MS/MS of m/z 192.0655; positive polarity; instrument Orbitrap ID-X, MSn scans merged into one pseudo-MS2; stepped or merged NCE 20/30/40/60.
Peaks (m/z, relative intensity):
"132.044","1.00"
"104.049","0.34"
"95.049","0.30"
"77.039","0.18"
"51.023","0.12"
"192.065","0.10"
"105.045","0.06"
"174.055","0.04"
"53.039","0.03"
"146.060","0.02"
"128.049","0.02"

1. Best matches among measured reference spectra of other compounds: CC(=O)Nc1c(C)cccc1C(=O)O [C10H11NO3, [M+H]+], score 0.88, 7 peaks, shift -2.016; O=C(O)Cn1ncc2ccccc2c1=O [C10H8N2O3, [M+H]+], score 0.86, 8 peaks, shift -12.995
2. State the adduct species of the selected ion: [M+H]+
3. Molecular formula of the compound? C10H9NO3
4. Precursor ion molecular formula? C10H10NO3+
5. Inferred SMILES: O=C(O)CC1NC(=O)c2ccccc21
